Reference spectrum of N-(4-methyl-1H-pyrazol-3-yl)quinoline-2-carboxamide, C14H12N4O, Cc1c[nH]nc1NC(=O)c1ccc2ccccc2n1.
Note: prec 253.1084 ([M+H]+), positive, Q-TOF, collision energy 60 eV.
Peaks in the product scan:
128.0499 1.00 [C9H6N+]; 101.0388 0.53; 77.0385 0.22 [C6H5+]; 75.0228 0.11; 102.0340 0.08; 127.0417 0.02 [C9H5N+]; 74.0148 0.02
Collision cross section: 157.5
